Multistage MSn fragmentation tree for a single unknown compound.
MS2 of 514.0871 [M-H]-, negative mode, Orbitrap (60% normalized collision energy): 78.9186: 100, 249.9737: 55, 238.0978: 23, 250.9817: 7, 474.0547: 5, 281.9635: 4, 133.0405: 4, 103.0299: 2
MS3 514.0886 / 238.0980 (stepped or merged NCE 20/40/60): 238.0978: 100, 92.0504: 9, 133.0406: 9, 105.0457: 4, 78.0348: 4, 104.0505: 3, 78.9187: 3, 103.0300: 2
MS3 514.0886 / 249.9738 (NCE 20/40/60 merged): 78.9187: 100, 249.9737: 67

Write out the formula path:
C26H21BrN5O2-, minus C12H9BrN2O gives C14H12N3O-
Which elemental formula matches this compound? C26H22BrN5O2. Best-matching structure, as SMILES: C#CCN(Cc1cc2c(=O)nc(C)[nH]c2cc1Br)c1ccc(C(=O)NCc2cccnc2)cc1.
